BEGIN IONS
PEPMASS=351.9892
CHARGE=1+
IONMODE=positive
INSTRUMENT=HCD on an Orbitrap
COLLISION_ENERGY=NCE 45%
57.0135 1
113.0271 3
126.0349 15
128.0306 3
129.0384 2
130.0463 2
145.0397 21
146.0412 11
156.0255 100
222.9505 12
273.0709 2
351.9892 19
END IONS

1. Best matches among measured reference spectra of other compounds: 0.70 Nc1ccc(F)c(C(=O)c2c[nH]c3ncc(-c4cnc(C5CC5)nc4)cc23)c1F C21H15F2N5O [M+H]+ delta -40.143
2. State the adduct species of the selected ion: [M+H]+
3. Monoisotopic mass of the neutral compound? 350.9819
4. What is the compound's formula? C14H8BrF2N3O
5. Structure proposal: Nc1ccc(F)c(C(=O)c2c[nH]c3ncc(Br)cc23)c1F
